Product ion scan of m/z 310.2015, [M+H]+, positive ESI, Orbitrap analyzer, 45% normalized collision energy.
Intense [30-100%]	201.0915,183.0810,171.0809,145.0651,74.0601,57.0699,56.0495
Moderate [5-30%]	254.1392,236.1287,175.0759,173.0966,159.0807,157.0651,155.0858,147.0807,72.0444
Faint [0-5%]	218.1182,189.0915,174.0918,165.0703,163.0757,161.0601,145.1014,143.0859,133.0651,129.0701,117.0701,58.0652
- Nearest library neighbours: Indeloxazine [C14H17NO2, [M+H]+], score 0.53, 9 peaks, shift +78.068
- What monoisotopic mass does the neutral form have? 309.1940
- Molecular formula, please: C17H27NO4
- Product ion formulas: 201.0915 C13H13O2+; 171.0809 C12H11O+; 74.0601 C3H8NO+; 57.0699 C4H9+; 56.0495 C3H6N+
- Class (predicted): Tetralins
- What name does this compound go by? nadolol
- Resolved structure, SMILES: CC(C)(C)NCC(O)COc1cccc2c1CC(O)C(O)C2
